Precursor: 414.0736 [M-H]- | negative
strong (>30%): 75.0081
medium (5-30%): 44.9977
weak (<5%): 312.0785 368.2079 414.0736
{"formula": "C21H18ClNO6", "name": "acemetacin", "smiles": "COc1ccc2c(c1)c(CC(=O)OCC(=O)O)c(C)n2C(=O)c1ccc(Cl)cc1", "instrument": "Orbitrap ID-X", "collision_energy": "15% (normalized)"}
